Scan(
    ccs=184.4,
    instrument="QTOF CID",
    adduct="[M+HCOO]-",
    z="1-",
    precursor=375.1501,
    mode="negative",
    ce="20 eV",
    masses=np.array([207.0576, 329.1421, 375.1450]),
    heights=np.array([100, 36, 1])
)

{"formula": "C17H19FN4O2", "precursor_ion": "C18H20FN4O4-", "smiles": "CN(Cc1cccnc1)C(=O)CNC(=O)NCc1ccc(F)cc1", "name": "2-({[(4-fluorophenyl)methyl]carbamoyl}amino)-N-methyl-N-[(pyridin-3-yl)methyl]acetamide"}
